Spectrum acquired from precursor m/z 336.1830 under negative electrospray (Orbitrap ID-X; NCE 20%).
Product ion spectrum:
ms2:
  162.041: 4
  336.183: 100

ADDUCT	[M-H]-
CANDIDATE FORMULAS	C19H23N5O (0.0 ppm), C16H24FN5O2 (-3.3 ppm), C16H29F2NO2S (+4.7 ppm), C17H28N3O2P (-4.9 ppm); 12 CHNOPSFCl formulas within 5 ppm
FORMULA	C19H23N5O
RDBE	11
SMILES	Cc1ccc(C2(CNc3nc4[nH]ncc4c(=O)[nH]3)CCCC2)c(C)c1
